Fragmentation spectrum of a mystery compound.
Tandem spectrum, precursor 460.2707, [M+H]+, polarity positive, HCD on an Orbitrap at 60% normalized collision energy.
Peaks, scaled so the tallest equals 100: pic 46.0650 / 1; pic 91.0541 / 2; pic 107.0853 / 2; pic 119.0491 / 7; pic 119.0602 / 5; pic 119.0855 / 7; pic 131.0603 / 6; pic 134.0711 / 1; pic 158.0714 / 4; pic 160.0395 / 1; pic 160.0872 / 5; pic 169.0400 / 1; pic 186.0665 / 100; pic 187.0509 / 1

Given [M+H]+, one obtains M = 460.2707 - 1.0073 = 459.2634 Da.
Candidates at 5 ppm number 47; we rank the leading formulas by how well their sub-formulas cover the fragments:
C27H33N5O2 0.0 ppm, 100%
C24H34FN5O3 -2.5 ppm, 100%
C25H38N3O3P -3.6 ppm, 100%
Result: C27H33N5O2 (0.0 ppm, RDBE 14). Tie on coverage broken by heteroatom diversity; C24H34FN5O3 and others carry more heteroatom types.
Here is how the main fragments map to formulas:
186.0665 C10H8N3O+, loss of C17H26N2O
160.0872 C9H10N3+, loss of C18H24N2O2
158.0714 C9H8N3+, loss of C18H26N2O2
131.0603 C8H7N2+, loss of C19H27N3O2
119.0602 C7H7N2+, loss of C20H27N3O2
119.0491 C8H7O+, loss of C19H27N5O
Fragment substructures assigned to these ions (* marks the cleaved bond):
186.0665 *C(=O)c1cnn(-c2ccccc2)c1N
160.0872 *c1cnn(-c2ccccc2)c1N
158.0714 *c1cnn(-c2ccccc2)c1N
119.0491 *Cc1ccc(C(*)=O)cc1
Hence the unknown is Nc1c(C(=O)NCc2ccc(C(=O)NCCCC3CCCCC3)cc2)cnn1-c1ccccc1, corresponding to C27H33N5O2.
Assign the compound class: Organoheterocyclic compounds > Azoles > Pyrazoles
